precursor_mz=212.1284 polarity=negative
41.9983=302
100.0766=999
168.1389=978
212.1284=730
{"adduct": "[M-H]-", "candidate_formulas": "C11H19NO3 (-3.8 ppm)", "formula": "C11H19NO3", "neutral_losses": "CO2 (carbon dioxide) to 168.1389", "groups": "carboxylic acid, amide, piperidine", "smiles": "C(C)(C)(C)C(=O)N1CCCC(C(=O)O)C1", "instrument": "Orbitrap ID-X, MSn scans merged into one pseudo-MS2", "collision_energy": "merged NCE 20/30/40/60"}
